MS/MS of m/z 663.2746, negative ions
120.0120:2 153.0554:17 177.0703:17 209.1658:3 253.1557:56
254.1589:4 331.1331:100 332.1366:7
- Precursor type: [2M-H]-
- Anyone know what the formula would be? C14H24N2O5S
- Assign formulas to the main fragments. 331.1331 C14H23N2O5S-; 253.1557 C13H21N2O3-; 153.0554 C8H9O3-
- Detected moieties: carboxylic acid; amide; sulfonamide
- Record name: 3-(4-methanesulfonyl-1,4-diazepane-1-carbonyl)cyclohexane-1-carboxylic acid
- Give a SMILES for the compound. CS(=O)(=O)N1CCCN(C(=O)C2CCCC(C(=O)O)C2)CC1
- Instrument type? Bruker timsTOF Pro 2
- Energy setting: 60 eV
- Collision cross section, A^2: 240.7
